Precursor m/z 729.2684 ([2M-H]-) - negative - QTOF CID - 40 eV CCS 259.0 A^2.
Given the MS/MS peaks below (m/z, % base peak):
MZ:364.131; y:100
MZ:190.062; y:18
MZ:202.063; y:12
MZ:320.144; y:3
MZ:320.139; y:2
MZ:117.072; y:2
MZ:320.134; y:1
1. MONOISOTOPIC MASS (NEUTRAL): 365.1376
2. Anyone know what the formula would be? C20H19N3O4
3. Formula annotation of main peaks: 364.131 C20H18N3O4-, 202.063 C10H8N3O2-, 190.062 C9H8N3O2-
4. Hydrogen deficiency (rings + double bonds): 13
5. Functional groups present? carboxylic acid; amide; benzene ring; pyrrolidine; imidazole
6. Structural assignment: Cn1c(=O)[nH]c2ccc(C(=O)N3CC(C(=O)O)C(c4ccccc4)C3)cc21
